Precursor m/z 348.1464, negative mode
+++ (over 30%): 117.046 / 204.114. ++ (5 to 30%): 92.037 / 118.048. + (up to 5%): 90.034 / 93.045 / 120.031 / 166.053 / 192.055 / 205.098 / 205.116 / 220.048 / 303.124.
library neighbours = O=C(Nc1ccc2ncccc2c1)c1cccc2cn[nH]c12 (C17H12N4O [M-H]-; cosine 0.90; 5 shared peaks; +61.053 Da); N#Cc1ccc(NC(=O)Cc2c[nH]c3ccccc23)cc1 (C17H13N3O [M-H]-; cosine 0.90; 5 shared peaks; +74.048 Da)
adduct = [M-H]-
formula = C19H19N5O2
fragments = 204.114 C11H14N3O-; 117.046 C7H5N2-; 92.037 C5H4N2-; 90.034 C6H4N-
smiles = O=C(Nc1ccc(C(=O)N2CCCCC2)nc1)c1cccc2cn[nH]c12
instrument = Bruker timsTOF Pro 2
collision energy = 60 eV
ccs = 202.7
